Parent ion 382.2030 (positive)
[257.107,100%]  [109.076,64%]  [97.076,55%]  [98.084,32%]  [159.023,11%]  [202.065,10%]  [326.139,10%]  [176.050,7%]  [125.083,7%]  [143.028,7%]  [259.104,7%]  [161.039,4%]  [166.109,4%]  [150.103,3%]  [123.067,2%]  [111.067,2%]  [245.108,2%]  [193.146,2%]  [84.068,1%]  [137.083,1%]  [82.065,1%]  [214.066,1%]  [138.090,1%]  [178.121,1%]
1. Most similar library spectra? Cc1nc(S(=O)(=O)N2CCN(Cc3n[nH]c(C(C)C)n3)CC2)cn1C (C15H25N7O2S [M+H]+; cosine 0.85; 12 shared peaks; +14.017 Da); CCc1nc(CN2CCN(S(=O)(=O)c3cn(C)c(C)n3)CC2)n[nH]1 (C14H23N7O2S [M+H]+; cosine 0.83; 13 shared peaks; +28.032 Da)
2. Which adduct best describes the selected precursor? [M+H]+
3. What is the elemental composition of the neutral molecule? C16H27N7O2S
4. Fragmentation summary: 326.139 C12H20N7O2S+; 257.107 C10H17N4O2S+; 166.109 C7H12N5+; 143.028 C5H7N2OS+; 125.083 C5H9N4+; 109.076 C6H9N2+; 98.084 C5H10N2+; 97.076 C5H9N2+
5. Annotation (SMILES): Cc1nc(S(=O)(=O)N2CCN(Cc3ncnn3C(C)(C)C)CC2)cn1C
6. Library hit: 1-[(1-tert-butyl-1H-1,2,4-triazol-5-yl)methyl]-4-[(1,2-dimethyl-1H-imidazol-4-yl)sulfonyl]piperazine
7. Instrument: Bruker timsTOF Pro 2
8. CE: 40 eV
9. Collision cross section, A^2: 193.5
